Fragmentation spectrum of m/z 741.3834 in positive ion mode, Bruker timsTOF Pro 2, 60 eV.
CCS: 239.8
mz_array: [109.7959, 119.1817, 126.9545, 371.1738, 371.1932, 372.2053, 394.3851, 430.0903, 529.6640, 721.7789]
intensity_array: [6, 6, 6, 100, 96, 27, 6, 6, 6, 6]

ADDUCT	[2M+H]+
FORMULA	C19H25F3N2O2
